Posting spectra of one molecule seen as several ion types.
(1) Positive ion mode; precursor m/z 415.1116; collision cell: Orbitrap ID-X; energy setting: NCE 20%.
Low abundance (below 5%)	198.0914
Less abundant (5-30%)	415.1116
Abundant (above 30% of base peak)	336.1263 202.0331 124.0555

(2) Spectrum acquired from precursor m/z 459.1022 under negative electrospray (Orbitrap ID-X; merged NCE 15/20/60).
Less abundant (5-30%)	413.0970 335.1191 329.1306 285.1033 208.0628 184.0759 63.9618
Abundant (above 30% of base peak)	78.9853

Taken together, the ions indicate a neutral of 414.1043 from 415.1116 as [M+H]+, 414.1040 from 459.1022 as [M+HCOO]-.
Write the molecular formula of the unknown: C21H19FN2O4S. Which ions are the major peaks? from the [M+HCOO]- precursor, 413.0970 C21H18FN2O4S-; 335.1191 C20H16FN2O2-; 285.1033 C19H13N2O-; 184.0759 C12H10NO-; 78.9853 CH3O2S-. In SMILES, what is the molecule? CS(=O)(=O)N(CC(=O)Nc1ccc(Oc2ccccc2)cc1)c1ccccc1F.
